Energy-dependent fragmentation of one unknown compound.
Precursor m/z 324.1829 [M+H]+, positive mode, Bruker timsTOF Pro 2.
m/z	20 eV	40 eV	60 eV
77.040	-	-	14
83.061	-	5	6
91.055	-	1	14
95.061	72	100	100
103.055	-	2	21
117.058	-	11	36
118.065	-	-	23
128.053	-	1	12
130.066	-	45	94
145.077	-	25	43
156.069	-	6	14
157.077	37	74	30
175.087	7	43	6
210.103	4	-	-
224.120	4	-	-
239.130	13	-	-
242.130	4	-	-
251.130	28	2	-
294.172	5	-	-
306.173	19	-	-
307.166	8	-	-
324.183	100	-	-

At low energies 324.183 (C18H22N5O+) dominates the spectrum; 95.061 (C5H7N2+) does so at high energies.
Fragments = 306.173 C18H20N5+, 175.087 C10H11N2O+, 157.077 C10H9N2+, 156.069 C10H8N2+, 145.077 C9H9N2+, 95.061 C5H7N2+, 77.040 C6H5+
Formula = C18H21N5O
Smiles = n1ccc(CNC2CCOC2c2ccnn2-c2ccccc2)n1C
